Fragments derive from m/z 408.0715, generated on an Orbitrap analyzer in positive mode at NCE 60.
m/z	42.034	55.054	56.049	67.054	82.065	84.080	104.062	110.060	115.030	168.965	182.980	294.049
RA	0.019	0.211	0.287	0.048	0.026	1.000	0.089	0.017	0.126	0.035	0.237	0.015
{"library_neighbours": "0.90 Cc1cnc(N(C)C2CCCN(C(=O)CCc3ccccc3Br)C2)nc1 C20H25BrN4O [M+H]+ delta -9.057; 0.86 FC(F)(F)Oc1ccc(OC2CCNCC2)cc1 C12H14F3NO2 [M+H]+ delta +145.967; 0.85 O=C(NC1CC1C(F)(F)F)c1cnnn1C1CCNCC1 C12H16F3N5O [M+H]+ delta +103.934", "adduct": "[M+H]+", "neutral_mass": "407.0645", "formula": "C18H19BrFN3O2", "fragments": "182.980 C8H8Br+, 115.030 C4H4FN2O+, 84.080 C5H10N+, 56.049 C3H6N+, 55.054 C4H7+", "smiles": "O=C(CCc1ccccc1Br)N1CCC(Oc2ncc(F)cn2)CC1"}
